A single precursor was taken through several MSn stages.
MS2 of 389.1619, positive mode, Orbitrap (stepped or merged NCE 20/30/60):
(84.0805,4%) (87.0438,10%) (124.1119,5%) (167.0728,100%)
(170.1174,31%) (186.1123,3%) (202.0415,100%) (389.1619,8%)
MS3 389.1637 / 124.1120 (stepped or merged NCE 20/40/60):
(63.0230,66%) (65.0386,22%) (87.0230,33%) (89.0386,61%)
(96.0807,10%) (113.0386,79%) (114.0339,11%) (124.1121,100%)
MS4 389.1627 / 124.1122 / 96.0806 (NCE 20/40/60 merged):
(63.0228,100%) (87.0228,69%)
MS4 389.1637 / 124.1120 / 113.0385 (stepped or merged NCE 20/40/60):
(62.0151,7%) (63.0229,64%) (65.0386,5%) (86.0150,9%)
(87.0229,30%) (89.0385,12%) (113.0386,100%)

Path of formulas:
C21H26ClN2O3+, minus C13H12ClNO3 gives C8H14N+, minus C2H4 gives C6H10N+
- Determine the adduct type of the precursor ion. [M+H]+
- What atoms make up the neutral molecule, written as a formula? C21H25ClN2O3
- Name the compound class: Benzylethers
- Putative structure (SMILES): c1cccnc1C(OC1CCN(CCCC(=O)O)CC1)c1ccc(Cl)cc1
- What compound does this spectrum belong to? Bepotastine
